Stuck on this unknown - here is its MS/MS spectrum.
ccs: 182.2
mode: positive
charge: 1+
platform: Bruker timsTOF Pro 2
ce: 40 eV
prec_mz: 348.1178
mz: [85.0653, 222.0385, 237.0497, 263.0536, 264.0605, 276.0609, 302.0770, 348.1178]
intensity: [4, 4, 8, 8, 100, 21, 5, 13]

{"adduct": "[M+H]+", "formula": "C17H18FN3O2S", "groups": "lactam, aniline nitrogen, benzene ring, thiazole, aryl fluoride", "smiles": "O=C1CCc2cc(-c3csc(NCC4CCCO4)n3)c(F)cc2N1"}
